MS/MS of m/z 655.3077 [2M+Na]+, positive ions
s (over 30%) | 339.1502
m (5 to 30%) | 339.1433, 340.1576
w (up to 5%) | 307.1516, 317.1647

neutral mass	316.1587
formula	C18H21FN2O2
precursor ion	C36H42F2N4NaO4+
instrument	Bruker timsTOF Pro 2
collision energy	40 eV
ccs	246.7
